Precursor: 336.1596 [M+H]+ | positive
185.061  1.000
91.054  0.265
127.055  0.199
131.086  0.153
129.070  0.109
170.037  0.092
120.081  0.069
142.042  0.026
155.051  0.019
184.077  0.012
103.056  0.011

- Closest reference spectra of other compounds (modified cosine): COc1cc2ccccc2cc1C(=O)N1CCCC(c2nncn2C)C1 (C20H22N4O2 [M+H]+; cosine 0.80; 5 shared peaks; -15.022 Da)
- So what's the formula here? C21H21NO3
- What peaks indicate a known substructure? 91.054 = benzyl/tropylium
- Functional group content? amide; alcohol; methoxy; benzene ring
- In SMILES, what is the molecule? COc1cc2ccccc2cc1C(=O)N(CCO)Cc1ccccc1
- Instrument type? Bruker timsTOF Pro 2
- Collision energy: 40 eV
- Collision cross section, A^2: 179.8
